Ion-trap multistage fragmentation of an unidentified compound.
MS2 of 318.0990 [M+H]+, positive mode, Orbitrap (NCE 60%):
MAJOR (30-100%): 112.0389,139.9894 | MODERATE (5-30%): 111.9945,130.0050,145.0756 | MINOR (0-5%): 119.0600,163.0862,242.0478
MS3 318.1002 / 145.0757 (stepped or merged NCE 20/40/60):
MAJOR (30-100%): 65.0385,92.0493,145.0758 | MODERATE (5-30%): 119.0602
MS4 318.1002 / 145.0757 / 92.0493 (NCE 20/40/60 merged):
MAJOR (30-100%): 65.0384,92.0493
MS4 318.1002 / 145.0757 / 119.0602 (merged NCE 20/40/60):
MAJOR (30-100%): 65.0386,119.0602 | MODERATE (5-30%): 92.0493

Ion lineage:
C16H17ClN3O2+, minus C7H8ClNO2 gives C9H9N2+, minus C3H3N gives C6H6N+
C16H17ClN3O2+, minus C7H8ClNO2 gives C9H9N2+, minus C2H2 gives C7H7N2+
- Neutral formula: C16H16ClN3O2
- SMILES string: O=C(Nc1ccccc1N1CCOCC1)c1cccnc1Cl
